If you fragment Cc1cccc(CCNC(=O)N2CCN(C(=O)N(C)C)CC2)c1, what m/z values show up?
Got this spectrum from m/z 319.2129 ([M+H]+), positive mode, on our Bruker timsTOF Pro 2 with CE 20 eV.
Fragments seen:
[113.0713|23 C5H9N2O+;158.1294|100 C7H16N3O+]
Ion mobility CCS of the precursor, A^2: 169.5
